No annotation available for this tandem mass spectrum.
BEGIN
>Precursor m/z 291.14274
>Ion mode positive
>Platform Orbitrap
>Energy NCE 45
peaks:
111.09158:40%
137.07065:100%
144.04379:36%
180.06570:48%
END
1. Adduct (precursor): [M+Na]+
2. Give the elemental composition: C12H20N4O3
3. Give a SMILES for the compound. Cn1cnn(CC(=O)NCC2(O)CCCCC2)c1=O
